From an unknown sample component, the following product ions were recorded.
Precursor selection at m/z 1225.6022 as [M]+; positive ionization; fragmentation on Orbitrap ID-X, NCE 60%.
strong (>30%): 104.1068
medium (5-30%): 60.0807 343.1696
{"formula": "C63H85N8O17+", "class": "Organic acids and derivatives > Carboxylic acids and derivatives", "name": "Rezafungin", "smiles": "CCCCCOc1ccc(-c2ccc(-c3ccc(C(=O)NC4CC(O)C(OCC[N+](C)(C)C)NC(=O)C5C(O)C(C)CN5C(=O)C(C(C)O)NC(=O)C(C(O)C(O)c5ccc(O)cc5)NC(=O)C5CC(O)CN5C(=O)C(C(C)O)NC4=O)cc3)cc2)cc1"}
